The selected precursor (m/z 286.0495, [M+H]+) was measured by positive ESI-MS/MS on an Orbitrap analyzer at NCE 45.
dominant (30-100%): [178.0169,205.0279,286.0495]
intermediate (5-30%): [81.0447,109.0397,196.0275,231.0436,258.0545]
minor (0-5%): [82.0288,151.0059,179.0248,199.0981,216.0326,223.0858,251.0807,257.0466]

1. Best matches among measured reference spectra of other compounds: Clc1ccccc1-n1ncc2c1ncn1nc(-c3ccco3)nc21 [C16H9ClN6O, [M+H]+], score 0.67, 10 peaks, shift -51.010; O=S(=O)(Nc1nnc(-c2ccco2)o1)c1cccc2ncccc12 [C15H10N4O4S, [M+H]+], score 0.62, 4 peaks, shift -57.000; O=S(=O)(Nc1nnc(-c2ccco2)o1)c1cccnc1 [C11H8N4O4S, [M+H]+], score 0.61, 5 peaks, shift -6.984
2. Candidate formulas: C18H7NO3 (-1.3 ppm), C13H8ClN5O (+1.7 ppm), C13H16ClNS2 (+3.3 ppm); 25 CHNOPSFCl formulas within 5 ppm
3. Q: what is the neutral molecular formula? C13H8ClN5O
4. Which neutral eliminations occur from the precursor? CO (carbon monoxide) to 258.0545
5. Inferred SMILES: Nc1nc2ccc(Cl)cc2c2nc(-c3ccco3)nn12
